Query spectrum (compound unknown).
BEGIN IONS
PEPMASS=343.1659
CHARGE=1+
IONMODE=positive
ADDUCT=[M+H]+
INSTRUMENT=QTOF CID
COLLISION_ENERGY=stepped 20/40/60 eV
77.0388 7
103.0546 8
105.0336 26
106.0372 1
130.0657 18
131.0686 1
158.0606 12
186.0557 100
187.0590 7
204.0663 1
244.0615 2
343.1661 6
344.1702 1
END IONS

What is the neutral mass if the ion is [M+H]+? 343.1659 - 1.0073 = 342.1586 Da.
Even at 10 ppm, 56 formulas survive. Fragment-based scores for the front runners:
C10H24FN6O4P +1.6 ppm, 69%
C19H22N2O4 +1.9 ppm, 94%
C9H20F2N8O4 +3.1 ppm, 66%
C10H27N6O3PS -4.9 ppm, 59%
Fragment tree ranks C19H22N2O4 first (+1.9 ppm, RDBE 10).
Assign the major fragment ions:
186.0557 C11H8NO2+, loss of C8H15NO2
158.0606 C10H8NO+, loss of C9H15NO3
130.0657 C9H8N+, loss of C10H15NO4
77.0388 C6H5+, loss of C13H18N2O4; phenyl
Cleavage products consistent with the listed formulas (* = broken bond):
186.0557 *C(=O)c1nc(C)oc1-c1ccccc1
158.0606 *c1nc(C)oc1-c1ccccc1
77.0388 *c1ccccc1
The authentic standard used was (cyclohexylcarbamoyl)methyl 2-methyl-5-phenyl-1,3-oxazole-4-carboxylate, C19H22N2O4, SMILES O=C(COC(=O)c1nc(C)oc1-c1ccccc1)NC1CCCCC1.
